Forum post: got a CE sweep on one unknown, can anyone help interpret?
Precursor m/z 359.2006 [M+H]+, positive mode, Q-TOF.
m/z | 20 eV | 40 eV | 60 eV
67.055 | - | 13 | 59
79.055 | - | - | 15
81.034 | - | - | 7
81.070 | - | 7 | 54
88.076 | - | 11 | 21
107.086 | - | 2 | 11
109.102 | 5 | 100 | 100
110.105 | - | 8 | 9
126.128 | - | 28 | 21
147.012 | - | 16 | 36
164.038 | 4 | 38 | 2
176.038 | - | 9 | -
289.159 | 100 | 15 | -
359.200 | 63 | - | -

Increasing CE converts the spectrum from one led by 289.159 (C13H25N2O3S+) to one led by 109.102 (C8H13+).
Q: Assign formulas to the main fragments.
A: 289.159 C13H25N2O3S+, 164.038 C5H10NO3S+, 147.012 C5H7O3S+, 126.128 C8H16N+, 109.102 C8H13+, 107.086 C8H11+, 88.076 C4H10NO+, 81.070 C6H9+
Q: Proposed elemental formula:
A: C17H30N2O4S
Q: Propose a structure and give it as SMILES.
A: CCCC(=O)NCC1CCC(CNC(=O)C2CCCS2(=O)=O)CC1
